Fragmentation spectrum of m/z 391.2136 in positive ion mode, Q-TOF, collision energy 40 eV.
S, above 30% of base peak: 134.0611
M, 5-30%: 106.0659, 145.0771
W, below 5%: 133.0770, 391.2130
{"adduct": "[M+H]+", "formula": "C23H26N4O2", "fragments": "145.0771 C9H9N2+, 134.0611 C8H8NO+, 133.0770 C8H9N2+, 106.0659 C7H8N+", "smiles": "O=C(CCc1ccccn1)NC1CC(Cn2ccnc2-c2ccccc2)CC1O"}
